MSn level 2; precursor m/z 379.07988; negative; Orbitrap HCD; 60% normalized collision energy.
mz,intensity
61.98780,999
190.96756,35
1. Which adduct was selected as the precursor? [M+Cl]-
2. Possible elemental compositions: C16H19ClF2N2O2 (+0.5 ppm), C14H18F2N4O2S (-4.0 ppm), C11H19ClF6N2O (+4.3 ppm); 44 CHNOPSFCl formulas within 5 ppm
3. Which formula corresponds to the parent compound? C16H19ClF2N2O2
4. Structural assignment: O=C(NC1CCC(F)(F)CC1)NC1CCOc2c(Cl)cccc21
